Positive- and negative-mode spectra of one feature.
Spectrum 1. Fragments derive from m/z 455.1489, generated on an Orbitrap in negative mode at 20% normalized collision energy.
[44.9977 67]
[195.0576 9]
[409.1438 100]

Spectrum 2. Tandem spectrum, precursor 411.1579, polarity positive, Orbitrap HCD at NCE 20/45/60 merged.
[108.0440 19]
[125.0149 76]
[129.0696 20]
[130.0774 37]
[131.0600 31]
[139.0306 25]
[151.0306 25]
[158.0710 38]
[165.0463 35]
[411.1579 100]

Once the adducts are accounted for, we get 410.1507 from 455.1489 as [M+HCOO]-, 410.1506 from 411.1579 as [M+H]+.
Anyone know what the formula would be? C22H23ClN4O2. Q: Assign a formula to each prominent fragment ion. from the [M+H]+ precursor, 165.0463 C10H10Cl+, 158.0710 C9H8N3+, 139.0306 C8H8Cl+, 130.0774 C10H10+, 125.0149 C7H6Cl+. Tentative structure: N(Cc1cccnc1-n1ccnc1C)C(=O)C1(c2ccccc2Cl)CCOCC1.
